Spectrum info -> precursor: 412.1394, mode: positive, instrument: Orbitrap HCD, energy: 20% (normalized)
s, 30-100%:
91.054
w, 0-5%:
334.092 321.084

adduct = [M+H]+
formula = C22H21NO7
rdbe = 13
smiles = COc1cc(NC(=O)c2cc(=O)c(OCc3ccccc3)co2)cc(OC)c1OC
